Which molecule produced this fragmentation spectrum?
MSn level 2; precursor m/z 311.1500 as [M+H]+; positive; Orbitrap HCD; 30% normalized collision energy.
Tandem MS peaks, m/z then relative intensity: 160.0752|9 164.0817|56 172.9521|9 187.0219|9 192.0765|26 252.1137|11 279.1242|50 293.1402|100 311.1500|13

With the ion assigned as [M+H]+, the free molecule has mass 311.1500 - 1.0073 = 310.1427.
Filtering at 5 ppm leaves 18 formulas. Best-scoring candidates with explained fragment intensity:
C9H19F5N4O2 -0.3 ppm, 63%
C17H18N4O2 -0.8 ppm, 93%
C8H20FN8O2P -1.2 ppm, 73%
C9H20ClFN8O -1.7 ppm, 73%
C14H19FN4O3 -4.5 ppm, 93%
Tie-break: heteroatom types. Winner C17H18N4O2 (-0.8 ppm, RDBE 11); runner-up C14H19FN4O3 needs more element kinds.
Explaining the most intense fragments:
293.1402 C17H17N4O+, loss of water (H2O)
279.1242 C16H15N4O+, loss of methanol (CH4O)
Portions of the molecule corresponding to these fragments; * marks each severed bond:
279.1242 *c1ccc(C)cc1NC(=O)c1cc(CC)n2nccc2n1
Which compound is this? 7-ETHYL-N-(2-METHOXY-5-METHYLPHENYL)PYRAZOLO[1,5-A]PYRIMIDINE-5-CARBOXAMIDE, C17H18N4O2, SMILES CCc1cc(C(=O)Nc2cc(C)ccc2OC)nc2ccnn12.
